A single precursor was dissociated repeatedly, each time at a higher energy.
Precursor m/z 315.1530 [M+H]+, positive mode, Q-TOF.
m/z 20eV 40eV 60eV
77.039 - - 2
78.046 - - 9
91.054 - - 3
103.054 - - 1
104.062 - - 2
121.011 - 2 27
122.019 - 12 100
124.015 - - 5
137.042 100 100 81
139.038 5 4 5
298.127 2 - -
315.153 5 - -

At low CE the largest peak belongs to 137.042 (C8H9S+); by high CE, 122.019 (C7H6S+) is largest.
{"fragments": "137.042 C8H9S+; 122.019 C7H6S+; 121.011 C7H5S+", "formula": "C18H22N2OS", "smiles": "CSc1ccc(CN(C)C(=O)C(CN)c2ccccc2)cc1"}
